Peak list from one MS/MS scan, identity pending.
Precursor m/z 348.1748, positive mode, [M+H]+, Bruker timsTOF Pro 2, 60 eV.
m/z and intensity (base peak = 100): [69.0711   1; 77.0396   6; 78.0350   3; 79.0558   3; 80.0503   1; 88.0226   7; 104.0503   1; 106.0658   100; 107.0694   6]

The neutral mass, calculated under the [M+H]+ assumption, is 348.1748 - 1.0073 = 347.1675 Da.
Even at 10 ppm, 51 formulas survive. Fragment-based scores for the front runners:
C15H26FN3O3S -1.1 ppm, 100%
C18H25N3O2S +2.2 ppm, 100%
C16H30NO3PS -2.5 ppm, 100%
C12H27F2N3O4S -4.4 ppm, 100%
Candidate C18H25N3O2S preferred (+2.2 ppm, RDBE 8); candidates such as C15H26FN3O3S achieve the same coverage only with more heteroatom kinds.
Fragment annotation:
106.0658 C7H8N+, loss of C11H18N2O2S
88.0226 C3H6NS+, loss of C15H20N2O2
78.0350 C5H4N+, loss of C13H22N2O2S
77.0396 C6H5+, loss of C12H21N3O2S
Conclusion: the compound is CN(CCc1ccncc1)C(=O)C1CSCN1C(=O)C1CCCC1, formula C18H25N3O2S.
